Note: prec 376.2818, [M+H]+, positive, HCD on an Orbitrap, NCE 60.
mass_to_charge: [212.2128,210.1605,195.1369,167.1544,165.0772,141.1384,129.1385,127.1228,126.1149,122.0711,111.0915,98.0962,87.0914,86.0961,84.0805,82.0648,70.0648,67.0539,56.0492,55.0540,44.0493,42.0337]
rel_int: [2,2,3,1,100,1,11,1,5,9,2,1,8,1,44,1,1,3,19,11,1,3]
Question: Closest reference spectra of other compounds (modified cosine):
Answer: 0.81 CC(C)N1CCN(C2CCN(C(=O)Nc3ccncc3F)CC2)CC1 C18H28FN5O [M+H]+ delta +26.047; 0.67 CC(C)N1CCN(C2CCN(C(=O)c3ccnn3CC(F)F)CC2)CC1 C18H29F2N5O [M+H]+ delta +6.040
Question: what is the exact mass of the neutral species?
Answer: 375.2747
Question: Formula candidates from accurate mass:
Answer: C19H33N7O (-0.4 ppm), C21H36F3NO (-1.0 ppm), C14H33F4N7 (+3.1 ppm), C18H37N3O5 (+3.2 ppm), C16H34FN7O2 (-3.4 ppm); 9 CHNOPSFCl formulas within 5 ppm
Question: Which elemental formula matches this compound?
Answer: C19H33N7O
Question: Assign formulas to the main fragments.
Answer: 165.0772 C7H9N4O+; 129.1385 C7H17N2+; 84.0805 C5H10N+; 56.0492 C3H6N+; 55.0540 C4H7+
Question: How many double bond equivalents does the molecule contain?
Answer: 7
Question: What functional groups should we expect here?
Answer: tertiary amine, urea, piperidine, piperazine
Question: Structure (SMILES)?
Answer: CC(C)N1CCN(C2CCN(C(=O)NC3CCc4ncnn4C3)CC2)CC1
